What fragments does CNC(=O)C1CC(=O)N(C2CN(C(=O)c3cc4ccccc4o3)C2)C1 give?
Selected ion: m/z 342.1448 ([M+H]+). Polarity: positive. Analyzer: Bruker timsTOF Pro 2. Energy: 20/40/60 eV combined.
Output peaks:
(145.0287, 999); (181.0975, 352); (342.1451, 260); (126.0553, 251); (89.0392, 211); (200.0708, 205); (199.1056, 105); (155.0819, 103)
CCS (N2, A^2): 182.4
